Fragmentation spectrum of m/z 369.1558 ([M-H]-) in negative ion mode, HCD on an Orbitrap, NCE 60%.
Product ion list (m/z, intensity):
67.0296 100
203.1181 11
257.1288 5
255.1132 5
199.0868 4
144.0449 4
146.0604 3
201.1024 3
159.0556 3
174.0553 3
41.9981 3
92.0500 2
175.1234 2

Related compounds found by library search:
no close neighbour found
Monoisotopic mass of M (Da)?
370.1641
Candidate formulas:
C20H23FN4S (+0.9 ppm), C19H22N4O4 (-2.8 ppm), C12H22N10O2S (-4.6 ppm); 39 CHNOPSFCl formulas within 5 ppm
Composition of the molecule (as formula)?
C19H22N4O4
Exercise: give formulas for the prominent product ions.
257.1288 C15H17N2O2-; 203.1181 C12H15N2O-; 67.0296 C3H3N2-
Neutral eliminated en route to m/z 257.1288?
C4H4N2O2
Hallmark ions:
41.9981 = cyanate
What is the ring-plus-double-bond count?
11
Which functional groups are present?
carboxylic acid, amide, benzene ring, piperidine, imidazole
Connectivity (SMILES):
O=C(CCn1ccnc1)Nc1cccc(C(=O)N2CCCCC2C(=O)O)c1
